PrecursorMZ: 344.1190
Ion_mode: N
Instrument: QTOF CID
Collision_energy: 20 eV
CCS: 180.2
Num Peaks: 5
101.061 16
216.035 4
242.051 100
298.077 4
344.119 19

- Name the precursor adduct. [M-H]-
- Which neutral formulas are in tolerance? C16H19N5O2S (+1.0 ppm), C11H23NO11 (-2.4 ppm), C14H26Cl2FNO3 (-3.2 ppm), C10H22Cl2FN7O (+4.6 ppm); 65 CHNOPSFCl formulas within 10 ppm
- Chemical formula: C16H19N5O2S
- Formula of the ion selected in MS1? C16H18N5O2S-
- Write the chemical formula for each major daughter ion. 242.051 C11H8N5S-, 216.035 C9H6N5S-, 101.061 C5H9O2-
- Proposed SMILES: CCOC(=O)C(C)C(C)Nc1ccc2nnc(-c3ccsc3)n2n1
